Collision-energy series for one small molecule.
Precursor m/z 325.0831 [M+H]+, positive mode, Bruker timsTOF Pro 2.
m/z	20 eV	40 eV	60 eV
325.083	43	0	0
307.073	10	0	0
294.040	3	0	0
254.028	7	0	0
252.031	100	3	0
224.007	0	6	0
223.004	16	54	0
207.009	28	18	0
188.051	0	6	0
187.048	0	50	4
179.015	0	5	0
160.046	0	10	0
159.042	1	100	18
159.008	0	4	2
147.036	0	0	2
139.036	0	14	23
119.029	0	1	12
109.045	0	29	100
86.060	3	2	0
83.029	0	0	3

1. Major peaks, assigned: 252.031 C9H9F3NO2S+; 223.004 C8H6F3O2S+; 207.009 C8H6F3OS+; 159.042 C8H6F3+; 139.036 C8H5F2+; 119.029 C8H4F+
2. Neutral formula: C12H15F3N2O3S
3. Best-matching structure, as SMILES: CNC(=O)CCNS(=O)(=O)c1ccc(CC(F)(F)F)cc1
